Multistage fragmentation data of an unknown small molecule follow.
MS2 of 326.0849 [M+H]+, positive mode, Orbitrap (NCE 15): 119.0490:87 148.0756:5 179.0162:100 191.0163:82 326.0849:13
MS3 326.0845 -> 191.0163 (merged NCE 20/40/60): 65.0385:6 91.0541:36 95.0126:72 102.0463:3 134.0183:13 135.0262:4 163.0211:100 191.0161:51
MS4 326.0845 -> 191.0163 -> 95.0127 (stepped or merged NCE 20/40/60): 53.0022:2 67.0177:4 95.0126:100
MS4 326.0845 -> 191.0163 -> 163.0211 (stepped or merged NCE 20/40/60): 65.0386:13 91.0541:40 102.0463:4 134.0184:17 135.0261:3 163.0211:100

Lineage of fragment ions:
C18H16NO3S+ -(C8H9NO)-> C10H7O2S+ -(C5H4S)-> C5H3O2+
C18H16NO3S+ -(C8H9NO)-> C10H7O2S+ -(CO)-> C9H7OS+
Elemental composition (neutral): C18H15NO3S
Compound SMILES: Cc1ccccc1C(=O)NCc1ccc(C(=O)c2ccco2)s1
